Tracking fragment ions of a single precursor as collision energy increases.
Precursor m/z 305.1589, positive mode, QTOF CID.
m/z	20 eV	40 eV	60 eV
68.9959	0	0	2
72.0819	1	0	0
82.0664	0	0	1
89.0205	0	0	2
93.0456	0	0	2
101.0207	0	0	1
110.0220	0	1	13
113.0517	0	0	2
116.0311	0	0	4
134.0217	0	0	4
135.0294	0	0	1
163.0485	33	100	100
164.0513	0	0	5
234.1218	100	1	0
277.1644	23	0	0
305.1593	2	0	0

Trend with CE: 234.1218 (C10H15F3N3+) dominant early, 163.0485 (C6H6F3N2+) dominant late.
Adduct	[M+H]+
Fragments	277.1644 C12H20F3N4+, 234.1218 C10H15F3N3+, 163.0485 C6H6F3N2+
Formula	C13H19F3N4O
Smiles	CCC1C(=O)NCCCN1Cc1cc(C(F)(F)F)nn1C
Name	(3S)-3-ethyl-4-{[1-methyl-3-(trifluoromethyl)-1H-pyrazol-5-yl]methyl}-1,4-diazepan-2-one
